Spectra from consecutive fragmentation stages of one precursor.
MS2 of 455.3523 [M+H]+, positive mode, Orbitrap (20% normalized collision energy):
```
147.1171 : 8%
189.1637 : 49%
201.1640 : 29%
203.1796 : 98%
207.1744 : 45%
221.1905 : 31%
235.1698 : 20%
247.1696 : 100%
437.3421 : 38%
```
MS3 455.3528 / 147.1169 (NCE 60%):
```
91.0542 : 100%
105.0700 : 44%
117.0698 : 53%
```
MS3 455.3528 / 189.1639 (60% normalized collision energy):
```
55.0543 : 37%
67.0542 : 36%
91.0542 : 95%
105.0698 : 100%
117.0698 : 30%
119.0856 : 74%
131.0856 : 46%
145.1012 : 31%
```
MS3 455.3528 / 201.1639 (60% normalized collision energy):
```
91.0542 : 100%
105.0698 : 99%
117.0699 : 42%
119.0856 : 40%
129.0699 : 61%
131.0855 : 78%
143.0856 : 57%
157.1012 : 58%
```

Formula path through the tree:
C30H47O3+, minus C19H32O3 gives C11H15+
C30H47O3+, minus C16H26O3 gives C14H21+
C30H47O3+, minus C15H26O3 gives C15H21+
formula: C30H46O3
name: 3-Hydroxy-11-ursen-28,13-olide
smiles: CC1CCC23CCC4(C)C5(C)CCC6C(C)(C)C(O)CCC6(C)C5C=CC4(OC2=O)C3C1C
